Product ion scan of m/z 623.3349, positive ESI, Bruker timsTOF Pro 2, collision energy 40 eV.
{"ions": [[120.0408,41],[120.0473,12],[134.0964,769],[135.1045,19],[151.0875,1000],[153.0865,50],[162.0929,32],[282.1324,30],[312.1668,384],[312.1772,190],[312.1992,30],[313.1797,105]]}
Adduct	[2M+H]+
Formula	C18H21N3O2
Smiles	CNC(=O)c1ccc(NC(=O)CNc2cccc(C)c2C)cc1
Name	4-{2-[(2,3-dimethylphenyl)amino]acetamido}-N-methylbenzamide
